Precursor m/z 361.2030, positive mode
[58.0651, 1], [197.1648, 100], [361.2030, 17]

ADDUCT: [M+H]+
FORMULA: C19H25FN4O2
PRECURSOR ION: C19H26FN4O2+
FRAGMENTS: 197.1648 C11H21N2O+
SMILES: CC(C)C(=O)NCC1CCCN(Cc2nc(-c3ccc(F)cc3)no2)C1
INSTRUMENT: Orbitrap ID-X
COLLISION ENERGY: 20% (normalized)
